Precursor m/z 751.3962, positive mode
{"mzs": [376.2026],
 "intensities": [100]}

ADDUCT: [2M+H]+
FORMULA: C23H25N3O2
INSTRUMENT: Bruker timsTOF Pro 2
COLLISION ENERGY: 20 eV
CCS: 261.6
